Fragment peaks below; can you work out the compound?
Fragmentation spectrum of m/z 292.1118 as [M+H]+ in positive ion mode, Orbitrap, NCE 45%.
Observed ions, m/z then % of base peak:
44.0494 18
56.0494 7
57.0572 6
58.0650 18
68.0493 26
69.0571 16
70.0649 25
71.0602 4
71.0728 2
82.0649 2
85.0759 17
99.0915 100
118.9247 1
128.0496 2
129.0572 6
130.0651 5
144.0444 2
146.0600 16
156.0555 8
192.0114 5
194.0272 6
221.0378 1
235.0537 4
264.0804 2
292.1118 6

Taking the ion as [M+H]+, the neutral mass is 292.1118 - 1.0073 = 291.1045 Da.
How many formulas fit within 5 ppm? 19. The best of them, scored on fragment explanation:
C12H11F2N7 +0.4 ppm, 92%
C14H17N3O2S +1.3 ppm, 100%
C11H18FN3O3S -2.6 ppm, 81%
C9H12F3N7O -3.5 ppm, 90%
C9H18ClN7S +4.2 ppm, 81%
Anyone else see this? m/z 192.0114 fits C9H6NO2S+ from C14H17N3O2S but nothing from C12H11F2N7.
With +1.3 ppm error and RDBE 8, C14H17N3O2S fits the fragments better than the alternatives.
Working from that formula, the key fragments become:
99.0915 C5H11N2+, loss of C9H7NO2S
85.0759 C4H9N2+, loss of C10H9NO2S
70.0649 C4H8N+, loss of C10H10N2O2S
69.0571 C4H7N+, loss of C10H11N2O2S
68.0493 C4H6N+, loss of C10H12N2O2S
58.0650 C3H8N+, loss of C11H10N2O2S
44.0494 C2H6N+, loss of C12H12N2O2S
Q: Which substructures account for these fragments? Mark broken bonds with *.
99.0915 *N1CCCNCC1
What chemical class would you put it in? Organoheterocyclic compounds > Isoquinolines and derivatives
Structure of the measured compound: Fasudil, C14H17N3O2S, O=S(=O)(c1cccc2cnccc12)N1CCCNCC1.
